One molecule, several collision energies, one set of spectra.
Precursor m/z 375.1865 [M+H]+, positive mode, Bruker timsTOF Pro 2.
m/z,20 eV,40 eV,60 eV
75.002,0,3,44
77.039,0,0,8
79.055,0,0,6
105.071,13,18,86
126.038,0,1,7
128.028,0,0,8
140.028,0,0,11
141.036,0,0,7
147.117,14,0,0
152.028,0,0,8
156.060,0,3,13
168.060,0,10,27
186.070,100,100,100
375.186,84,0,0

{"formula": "C19H26N4O2S", "smiles": "CC(C)Cc1ccccc1CNC(=O)Nc1nnc(C2CCOCC2)s1"}
